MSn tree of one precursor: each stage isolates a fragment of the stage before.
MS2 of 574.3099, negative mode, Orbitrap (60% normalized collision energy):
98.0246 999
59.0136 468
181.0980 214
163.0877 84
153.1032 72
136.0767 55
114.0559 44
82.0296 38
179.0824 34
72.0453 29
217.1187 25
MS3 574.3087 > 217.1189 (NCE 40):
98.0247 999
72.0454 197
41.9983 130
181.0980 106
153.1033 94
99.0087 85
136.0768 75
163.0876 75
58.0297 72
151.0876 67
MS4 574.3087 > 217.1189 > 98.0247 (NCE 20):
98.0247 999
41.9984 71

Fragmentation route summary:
C25H44N5O10- -(C16H27N3O6)-> C9H17N2O4- -(C5H13NO2)-> C4H4NO2-
How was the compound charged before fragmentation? [M-H]-. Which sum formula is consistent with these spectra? C25H45N5O10. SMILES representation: CC(=O)N(O)CCCCCNC(=O)CCC(=O)N(O)CCCCCNC(=O)CCC(=O)N(O)CCCCC(=O)O. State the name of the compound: MFO-1.
